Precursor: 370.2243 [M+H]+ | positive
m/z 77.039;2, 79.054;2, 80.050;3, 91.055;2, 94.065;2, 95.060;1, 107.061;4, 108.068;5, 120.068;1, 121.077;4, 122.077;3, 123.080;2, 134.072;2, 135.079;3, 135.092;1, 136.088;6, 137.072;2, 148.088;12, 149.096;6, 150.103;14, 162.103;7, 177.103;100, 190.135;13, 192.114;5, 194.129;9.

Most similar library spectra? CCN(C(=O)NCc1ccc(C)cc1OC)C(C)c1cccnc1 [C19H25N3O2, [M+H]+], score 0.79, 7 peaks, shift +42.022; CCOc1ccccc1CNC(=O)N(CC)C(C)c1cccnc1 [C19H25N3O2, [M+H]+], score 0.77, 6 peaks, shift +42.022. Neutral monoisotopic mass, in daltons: 369.2165. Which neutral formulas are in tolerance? C20H27N5O2 (+1.5 ppm), C12H31N7O4S (+3.3 ppm), C19H32ClN3O2 (-3.5 ppm); 34 CHNOPSFCl formulas within 10 ppm. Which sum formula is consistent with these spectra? C20H27N5O2. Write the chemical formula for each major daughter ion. 190.135 C11H16N3+; 177.103 C10H13N2O+; 150.103 C8H12N3+. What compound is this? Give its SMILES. CN(C(=O)c1cc(C2CCCCC2)n[nH]1)c1ccc(N2CCOCC2)nc1. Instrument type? Bruker timsTOF Pro 2. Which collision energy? 60 eV. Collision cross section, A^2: 205.9.
